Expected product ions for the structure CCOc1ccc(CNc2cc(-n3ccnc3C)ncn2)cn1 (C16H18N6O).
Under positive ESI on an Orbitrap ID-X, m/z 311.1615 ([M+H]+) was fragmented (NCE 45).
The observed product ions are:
311.162 408 C16H19N6O+
283.130 422 C14H15N6O+
188.093 20 C9H10N5+
176.093 999 C8H10N5+
175.085 67 C8H9N5+
136.076 743 C8H10NO+
108.044 661 C6H6NO+
83.060 300 C4H7N2+
